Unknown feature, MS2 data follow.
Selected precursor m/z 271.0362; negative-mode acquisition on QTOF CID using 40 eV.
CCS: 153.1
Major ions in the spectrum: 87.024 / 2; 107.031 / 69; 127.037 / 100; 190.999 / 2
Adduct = [M-H]-
Formula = C11H10F2N2O2S
Rdbe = 7
Smiles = Cc1cc(S(=O)(=O)NC2(C#N)CC2)c(F)cc1F
